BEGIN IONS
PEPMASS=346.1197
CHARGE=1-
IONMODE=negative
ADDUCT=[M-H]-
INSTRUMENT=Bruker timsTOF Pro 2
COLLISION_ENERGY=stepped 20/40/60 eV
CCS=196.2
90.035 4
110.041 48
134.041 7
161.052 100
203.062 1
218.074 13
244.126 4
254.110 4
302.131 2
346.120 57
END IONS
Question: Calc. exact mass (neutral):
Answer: 347.1281
Question: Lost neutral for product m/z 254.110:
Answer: C2H4O4
Question: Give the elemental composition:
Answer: C17H18FN3O4
Question: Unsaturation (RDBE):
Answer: 10
Question: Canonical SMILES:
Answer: n1(-c2cccc(F)c2)ccc(C(=O)N(CC(=O)O)C2CCOCC2)n1
